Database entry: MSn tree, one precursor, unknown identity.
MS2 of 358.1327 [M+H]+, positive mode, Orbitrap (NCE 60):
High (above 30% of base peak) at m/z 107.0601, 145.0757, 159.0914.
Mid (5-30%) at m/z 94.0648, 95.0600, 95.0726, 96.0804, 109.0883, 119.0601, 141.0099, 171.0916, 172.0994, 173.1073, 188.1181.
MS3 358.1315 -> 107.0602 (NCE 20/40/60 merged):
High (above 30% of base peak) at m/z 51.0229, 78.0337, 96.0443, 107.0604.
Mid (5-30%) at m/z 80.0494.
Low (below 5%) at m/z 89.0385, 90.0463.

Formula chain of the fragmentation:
C19H21ClN3O2+ -(C13H14ClNO2)-> C6H7N2+
FORMULA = C19H20ClN3O2
SMILES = O=C(COc1ccc(Cl)cc1)N1CCC2CN(c3ccccn3)CC21
